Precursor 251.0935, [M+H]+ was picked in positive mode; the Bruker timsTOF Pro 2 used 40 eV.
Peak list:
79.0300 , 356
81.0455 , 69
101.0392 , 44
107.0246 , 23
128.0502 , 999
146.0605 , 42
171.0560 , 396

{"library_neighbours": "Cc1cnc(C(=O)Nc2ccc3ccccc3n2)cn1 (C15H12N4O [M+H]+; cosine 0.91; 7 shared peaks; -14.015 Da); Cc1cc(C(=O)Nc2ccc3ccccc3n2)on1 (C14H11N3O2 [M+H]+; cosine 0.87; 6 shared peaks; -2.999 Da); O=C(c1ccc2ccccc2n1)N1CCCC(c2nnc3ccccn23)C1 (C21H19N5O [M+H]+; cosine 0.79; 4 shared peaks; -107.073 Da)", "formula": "C14H10N4O", "precursor_ion": "C14H11N4O+", "groups": "amide; benzene ring; pyridine", "smiles": "O=C(Nc1ccc2ccccc2n1)c1cnccn1", "name": "N-(quinolin-2-yl)pyrazine-2-carboxamide"}
